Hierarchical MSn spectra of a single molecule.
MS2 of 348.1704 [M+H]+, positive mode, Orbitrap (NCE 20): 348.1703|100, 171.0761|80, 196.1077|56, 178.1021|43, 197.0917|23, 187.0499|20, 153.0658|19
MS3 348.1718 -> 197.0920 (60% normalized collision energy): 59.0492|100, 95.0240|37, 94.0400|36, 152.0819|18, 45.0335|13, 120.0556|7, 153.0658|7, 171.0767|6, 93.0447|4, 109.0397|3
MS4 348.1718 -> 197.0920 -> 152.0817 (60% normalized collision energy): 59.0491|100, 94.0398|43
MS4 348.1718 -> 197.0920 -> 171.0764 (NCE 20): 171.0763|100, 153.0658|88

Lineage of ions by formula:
C18H23FN3O3+ -(C9H10FN)-> C9H13N2O3+ -(C2H2)-> C7H11N2O3+
formula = C18H22FN3O3
smiles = COCCn1ccc(C(=O)N2CCOC(c3cccc(F)c3)C2C)n1
